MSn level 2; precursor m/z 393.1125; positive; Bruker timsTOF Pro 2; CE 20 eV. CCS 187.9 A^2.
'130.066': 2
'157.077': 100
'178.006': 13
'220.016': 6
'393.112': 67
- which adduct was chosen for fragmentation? [M+H]+
- Neutral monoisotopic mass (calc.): 392.1040
- Elemental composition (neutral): C21H17ClN4O2
- Major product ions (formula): 220.016 C11H7ClNO2+, 178.006 C9H5ClNO+, 157.077 C10H9N2+
- Propose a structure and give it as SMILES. Cc1onc(-c2ccccc2Cl)c1C(=O)NCc1ccccc1-n1cccn1
